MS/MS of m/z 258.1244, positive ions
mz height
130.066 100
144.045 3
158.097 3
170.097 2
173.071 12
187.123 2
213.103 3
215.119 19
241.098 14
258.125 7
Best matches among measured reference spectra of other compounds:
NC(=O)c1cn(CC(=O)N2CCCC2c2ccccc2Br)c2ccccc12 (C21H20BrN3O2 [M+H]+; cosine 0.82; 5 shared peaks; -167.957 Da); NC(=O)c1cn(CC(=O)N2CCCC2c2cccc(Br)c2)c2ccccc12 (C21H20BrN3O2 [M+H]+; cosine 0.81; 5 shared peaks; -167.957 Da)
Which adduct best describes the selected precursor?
[M+H]+
Composition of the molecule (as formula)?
C14H15N3O2
Main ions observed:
241.098 C14H13N2O2+; 215.119 C13H15N2O+; 130.066 C9H8N+
Canonical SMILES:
NC(=O)c1cn(CC(=O)NC2CC2)c2ccccc12
Instrument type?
Bruker timsTOF Pro 2
Energy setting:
20 eV
Collision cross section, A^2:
162.1
